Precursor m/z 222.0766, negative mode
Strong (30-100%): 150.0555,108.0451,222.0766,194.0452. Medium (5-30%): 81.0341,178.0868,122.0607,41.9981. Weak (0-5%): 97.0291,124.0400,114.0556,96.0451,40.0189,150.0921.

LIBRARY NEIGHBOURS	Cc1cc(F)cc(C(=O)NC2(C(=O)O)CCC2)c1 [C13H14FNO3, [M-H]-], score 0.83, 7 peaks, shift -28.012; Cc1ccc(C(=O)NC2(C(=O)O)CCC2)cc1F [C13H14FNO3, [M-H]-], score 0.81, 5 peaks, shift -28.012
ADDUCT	[M-H]-
NEUTRAL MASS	223.0845
FORMULA	C11H13NO4
FRAGMENTS	194.0452 C9H8NO4-, 150.0555 C8H8NO2-, 108.0451 C6H6NO-
SMILES	Cc1occc1C(=O)NC1(C(=O)O)CCC1
INSTRUMENT	Orbitrap ID-X
COLLISION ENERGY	NCE 30%
